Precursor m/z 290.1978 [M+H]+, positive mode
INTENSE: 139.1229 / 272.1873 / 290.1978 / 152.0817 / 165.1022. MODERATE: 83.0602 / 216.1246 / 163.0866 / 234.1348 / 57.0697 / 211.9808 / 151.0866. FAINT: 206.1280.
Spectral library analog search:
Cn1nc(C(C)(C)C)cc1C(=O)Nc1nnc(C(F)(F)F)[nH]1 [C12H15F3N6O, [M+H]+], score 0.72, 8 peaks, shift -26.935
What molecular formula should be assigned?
C15H23N5O
Annotate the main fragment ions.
272.1873 C15H22N5+, 234.1348 C11H16N5O+, 216.1246 C11H14N5+, 165.1022 C9H13N2O+, 163.0866 C9H11N2O+, 152.0817 C7H10N3O+, 139.1229 C8H15N2+, 83.0602 C4H7N2+
Which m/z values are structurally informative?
57.0697 = butyl cation
double_bond_equivalents:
7
Which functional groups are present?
amide; pyrazole
Which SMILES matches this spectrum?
CCc1[nH]nc(NC(=O)c2cc(C(C)(C)C)nn2C)c1C
Instrument:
Orbitrap ID-X
CE:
NCE 30
